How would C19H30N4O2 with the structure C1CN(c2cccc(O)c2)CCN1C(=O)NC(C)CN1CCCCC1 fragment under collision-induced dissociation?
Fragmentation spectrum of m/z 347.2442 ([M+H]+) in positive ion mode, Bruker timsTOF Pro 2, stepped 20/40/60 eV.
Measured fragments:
abundant [over 30%]: 126.128 [C8H16N+],169.134 [C9H17N2O+],262.156 [C14H20N3O2+],347.245 [C19H31N4O2+] | less abundant [5 to 30%]: 113.071 [C5H9N2O+],127.087 [C6H11N2O+],136.076 [C8H10NO+],162.092 [C10H12NO+] | low abundance [up to 5%]: 134.061 [C8H8NO+],135.068,204.113 [C11H14N3O+],205.099 [C11H13N2O2+]
Ion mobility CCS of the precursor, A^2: 192.4
